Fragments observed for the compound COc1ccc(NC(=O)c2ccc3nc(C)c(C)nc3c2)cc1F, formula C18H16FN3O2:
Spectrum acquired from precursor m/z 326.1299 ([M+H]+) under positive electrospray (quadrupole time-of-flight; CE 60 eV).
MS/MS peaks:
strong (>30%): 158.0844
medium (5-30%): 117.0581 130.0658 143.0612 157.0769
weak (<5%): 77.0393 90.0443 116.0501 131.0726 142.0533
